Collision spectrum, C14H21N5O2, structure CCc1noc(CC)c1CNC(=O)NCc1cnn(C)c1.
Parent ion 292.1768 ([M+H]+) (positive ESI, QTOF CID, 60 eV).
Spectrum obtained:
95.060 (100); 83.060 (15); 80.049 (9)
82.065 (6); 138.066 (6); 77.039 (5)
94.065 (4); 67.041 (3); 68.049 (3)
81.057 (3)
CCS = 163.6
